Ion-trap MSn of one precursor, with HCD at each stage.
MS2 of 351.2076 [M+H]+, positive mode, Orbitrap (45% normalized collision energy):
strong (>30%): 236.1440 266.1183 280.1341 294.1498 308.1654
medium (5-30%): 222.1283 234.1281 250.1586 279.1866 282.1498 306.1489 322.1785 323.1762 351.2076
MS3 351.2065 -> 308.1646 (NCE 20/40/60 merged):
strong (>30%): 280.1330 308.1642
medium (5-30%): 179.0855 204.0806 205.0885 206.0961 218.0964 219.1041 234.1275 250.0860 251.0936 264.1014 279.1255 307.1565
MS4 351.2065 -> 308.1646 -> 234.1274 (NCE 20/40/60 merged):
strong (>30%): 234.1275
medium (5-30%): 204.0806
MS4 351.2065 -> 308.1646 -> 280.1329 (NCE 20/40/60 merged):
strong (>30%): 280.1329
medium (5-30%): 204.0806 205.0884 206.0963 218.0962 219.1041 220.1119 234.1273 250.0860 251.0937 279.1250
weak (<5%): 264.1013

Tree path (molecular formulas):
C22H27N2O2+ -(C2H5N)-> C20H22NO2+ -(C3H6O2)-> C17H16N+
C22H27N2O2+ -(C2H5N)-> C20H22NO2+ -(C2H4)-> C18H18NO2+
Which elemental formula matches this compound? C22H26N2O2
What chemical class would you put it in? Eburnan-type alkaloids
Structure, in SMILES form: O(CC)C(=O)C1=CC2(CC)CCCN3CCc4c(n1c1ccccc41)C32
Assigned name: vinpocetine
Source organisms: Catharanthus roseus
